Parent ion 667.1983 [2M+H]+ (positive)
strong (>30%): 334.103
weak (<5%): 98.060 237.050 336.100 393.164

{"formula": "C16H16FN3O2S", "precursor_ion": "C32H33F2N6O4S2+", "smiles": "CN1CC(NC(=O)c2csc(Cc3ccccc3F)n2)CC1=O", "instrument": "Bruker timsTOF Pro 2", "collision_energy": "20 eV", "ccs": "243.0"}
